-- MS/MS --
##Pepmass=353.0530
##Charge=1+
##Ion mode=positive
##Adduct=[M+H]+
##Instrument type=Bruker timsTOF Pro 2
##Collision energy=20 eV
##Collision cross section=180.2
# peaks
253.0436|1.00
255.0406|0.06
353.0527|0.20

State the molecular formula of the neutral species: C17H12N4OS2. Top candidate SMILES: O=C(Nc1nccs1)c1cn(-c2ccccc2)nc1-c1cccs1.
